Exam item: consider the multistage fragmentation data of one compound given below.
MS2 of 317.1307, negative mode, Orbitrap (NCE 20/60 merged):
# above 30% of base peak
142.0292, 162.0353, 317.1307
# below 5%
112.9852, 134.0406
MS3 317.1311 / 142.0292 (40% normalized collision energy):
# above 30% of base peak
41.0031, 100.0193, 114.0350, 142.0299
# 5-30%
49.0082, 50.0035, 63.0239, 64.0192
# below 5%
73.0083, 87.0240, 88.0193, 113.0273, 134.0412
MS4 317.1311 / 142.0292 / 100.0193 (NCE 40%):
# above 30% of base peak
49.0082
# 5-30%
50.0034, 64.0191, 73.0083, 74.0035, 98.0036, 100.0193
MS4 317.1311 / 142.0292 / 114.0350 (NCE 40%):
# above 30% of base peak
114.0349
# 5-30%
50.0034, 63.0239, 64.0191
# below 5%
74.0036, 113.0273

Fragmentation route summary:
C17H18FN2O3-, minus C8H14FNO2 gives C9H4NO-, minus C2H2O gives C7H2N-
C17H18FN2O3-, minus C8H14FNO2 gives C9H4NO-, minus CO gives C8H4N-
Adduct	[M-H]-
Formula	C17H19FN2O3
Smiles	CCC1(C)COCCN1C(=O)c1cc(=O)[nH]c2ccc(F)cc12
